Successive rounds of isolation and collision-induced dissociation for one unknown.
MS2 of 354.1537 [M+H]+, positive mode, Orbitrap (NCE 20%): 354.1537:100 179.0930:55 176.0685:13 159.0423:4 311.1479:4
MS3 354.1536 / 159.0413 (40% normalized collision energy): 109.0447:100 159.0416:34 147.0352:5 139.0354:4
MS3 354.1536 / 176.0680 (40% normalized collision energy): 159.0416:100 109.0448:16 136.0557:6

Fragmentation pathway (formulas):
C16H19F3N5O+, minus C8H13N5O gives C8H6F3+
C16H19F3N5O+, minus C8H10N4O gives C8H9F3N+
Write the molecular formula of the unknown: C16H18F3N5O. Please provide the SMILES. CN1CCn2nc(NC(=O)NCc3ccccc3C(F)(F)F)cc2C1.
